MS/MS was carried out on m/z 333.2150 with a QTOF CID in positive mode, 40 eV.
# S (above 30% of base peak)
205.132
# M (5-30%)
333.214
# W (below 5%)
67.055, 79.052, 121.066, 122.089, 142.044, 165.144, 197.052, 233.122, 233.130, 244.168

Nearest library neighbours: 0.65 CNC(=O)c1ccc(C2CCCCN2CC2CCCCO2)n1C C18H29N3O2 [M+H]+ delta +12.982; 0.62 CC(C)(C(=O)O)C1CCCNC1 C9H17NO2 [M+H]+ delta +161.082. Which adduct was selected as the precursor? [M+Na]+. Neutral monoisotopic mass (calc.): 310.2256. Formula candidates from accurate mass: C17H30N2O3 (+0.4 ppm), C12H31ClN6O (+3.2 ppm), C11H31N6O2P (+3.8 ppm), C17H33ClF2 (+6.1 ppm), C13H26N8O (+9.1 ppm); 12 CHNOPSFCl formulas within 10 ppm. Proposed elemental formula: C17H30N2O3. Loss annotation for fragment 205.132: C7H12O2. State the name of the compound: N-(cyclopropylmethyl)-1-(2-hydroxy-3,3-dimethylpentanoyl)piperidine-3-carboxamide. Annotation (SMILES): C1CC(C(=O)NCC2CC2)CN(C(=O)C(O)C(C)(C)CC)C1.
